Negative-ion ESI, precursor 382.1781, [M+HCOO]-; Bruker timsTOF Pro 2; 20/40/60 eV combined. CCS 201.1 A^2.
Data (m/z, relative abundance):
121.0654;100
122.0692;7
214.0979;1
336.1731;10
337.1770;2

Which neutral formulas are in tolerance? C17H24FN3O3 (-0.8 ppm), C15H24ClN7 (+5.1 ppm), C15H21F2N7 (-8.2 ppm), C13H28FN5S2 (+8.5 ppm); 30 CHNOPSFCl formulas within 10 ppm. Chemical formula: C17H24FN3O3. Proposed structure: Cc1cccc(C)c1OCCNC(=O)CN1CC(F)CC1C(N)=O.
